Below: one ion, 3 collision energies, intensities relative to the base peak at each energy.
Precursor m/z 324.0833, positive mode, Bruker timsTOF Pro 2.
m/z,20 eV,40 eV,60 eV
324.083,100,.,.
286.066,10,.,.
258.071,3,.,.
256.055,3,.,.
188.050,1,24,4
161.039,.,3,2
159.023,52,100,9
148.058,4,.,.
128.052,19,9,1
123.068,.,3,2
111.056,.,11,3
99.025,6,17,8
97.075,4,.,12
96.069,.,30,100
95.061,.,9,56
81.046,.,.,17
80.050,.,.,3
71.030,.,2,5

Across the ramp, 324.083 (C11H16F2N3O4S+) is the base peak at the low end and 96.069 (C5H8N2+) at the high end.
{"adduct": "[M+H]+", "fragments": "96.069 C5H8N2+", "formula": "C11H15F2N3O4S", "smiles": "Cc1nn(C)cc1S(=O)(=O)N1CCC(F)(F)C(C(=O)O)C1", "name": "1-[(1,3-dimethyl-1H-pyrazol-4-yl)sulfonyl]-4,4-difluoropiperidine-3-carboxylic acid"}
